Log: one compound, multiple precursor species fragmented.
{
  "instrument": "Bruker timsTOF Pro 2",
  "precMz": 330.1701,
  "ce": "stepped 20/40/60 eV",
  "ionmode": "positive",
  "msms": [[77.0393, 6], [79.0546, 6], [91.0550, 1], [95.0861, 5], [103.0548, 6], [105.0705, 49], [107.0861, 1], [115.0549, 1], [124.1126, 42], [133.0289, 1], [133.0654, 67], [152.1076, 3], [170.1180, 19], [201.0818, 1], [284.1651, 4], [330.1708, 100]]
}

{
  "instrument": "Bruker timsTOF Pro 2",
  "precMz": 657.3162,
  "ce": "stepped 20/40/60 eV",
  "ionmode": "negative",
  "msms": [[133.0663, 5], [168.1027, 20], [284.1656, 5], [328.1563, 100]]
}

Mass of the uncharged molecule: 329.1628 from 330.1701 as [M+H]+; 329.1617 from 657.3162 as [2M-H]-.
formula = C19H23NO4
fragments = from the [M+H]+ precursor, 170.1180 C9H16NO2+, 133.0654 C9H9O+, 124.1126 C8H14N+, 105.0705 C8H9+, 77.0393 C6H5+
smiles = O=C(C1CCOc2ccccc21)N1CC2CCCCC2(C(=O)O)C1
name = rac-(3aR,7aR)-2-(3,4-dihydro-2H-1-benzopyran-4-carbonyl)-octahydro-1H-isoindole-3a-carboxylic acid
